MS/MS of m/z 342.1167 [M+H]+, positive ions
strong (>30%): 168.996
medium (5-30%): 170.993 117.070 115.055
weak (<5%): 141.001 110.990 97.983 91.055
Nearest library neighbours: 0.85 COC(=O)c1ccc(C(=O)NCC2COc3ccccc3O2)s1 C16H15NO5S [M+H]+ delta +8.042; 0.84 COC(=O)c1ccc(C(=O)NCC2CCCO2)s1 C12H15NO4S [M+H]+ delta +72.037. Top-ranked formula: C19H19NO3S. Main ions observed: 168.996 C7H5O3S+, 117.070 C9H9+, 115.055 C9H7+. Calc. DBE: 11. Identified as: methyl 5-[cyclopropyl(2,3-dihydro-1H-inden-2-yl)carbamoyl]thiophene-2-carboxylate. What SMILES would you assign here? COC(=O)c1ccc(C(=O)N(C2CC2)C2Cc3ccccc3C2)s1. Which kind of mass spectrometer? Bruker timsTOF Pro 2. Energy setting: 40 eV. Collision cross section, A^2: 180.4.
